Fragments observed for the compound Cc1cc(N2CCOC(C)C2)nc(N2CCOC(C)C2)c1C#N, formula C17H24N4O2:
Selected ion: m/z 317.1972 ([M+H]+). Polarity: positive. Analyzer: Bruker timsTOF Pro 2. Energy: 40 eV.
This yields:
strong (over 30%): 174.1030, 187.1015, 188.1154, 201.1142, 215.1300, 259.1560
medium (5 to 30%): 158.0735, 199.1004, 245.1436
